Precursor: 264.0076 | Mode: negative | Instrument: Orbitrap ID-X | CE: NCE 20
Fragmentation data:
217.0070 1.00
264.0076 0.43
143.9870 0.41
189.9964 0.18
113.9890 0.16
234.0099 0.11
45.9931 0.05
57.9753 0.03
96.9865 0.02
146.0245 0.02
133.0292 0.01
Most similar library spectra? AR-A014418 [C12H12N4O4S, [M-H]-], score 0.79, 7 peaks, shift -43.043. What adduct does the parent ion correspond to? [M-H]-. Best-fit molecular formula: C10H7N3O4S. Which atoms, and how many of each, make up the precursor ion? C10H6N3O4S-. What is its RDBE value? 9. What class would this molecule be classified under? Benzenoids > Benzene and substituted derivatives > Benzoic acids and derivatives. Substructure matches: amide, phenol, nitro, benzene ring, thiazole. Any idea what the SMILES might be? O=C(Nc1ncc([N+](=O)[O-])s1)c1ccccc1O. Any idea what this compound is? Tizoxanide.
